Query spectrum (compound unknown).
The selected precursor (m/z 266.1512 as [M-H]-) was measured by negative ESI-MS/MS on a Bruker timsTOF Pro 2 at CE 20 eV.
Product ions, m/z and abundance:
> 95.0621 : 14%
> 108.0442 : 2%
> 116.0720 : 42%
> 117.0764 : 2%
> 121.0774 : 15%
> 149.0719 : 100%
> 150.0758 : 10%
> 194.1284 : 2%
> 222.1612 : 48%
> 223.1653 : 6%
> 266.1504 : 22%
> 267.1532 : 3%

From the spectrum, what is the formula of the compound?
C13H21N3O3
Structure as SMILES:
CCCN(CC(=O)O)C(=O)C(C)n1nc(C)cc1C
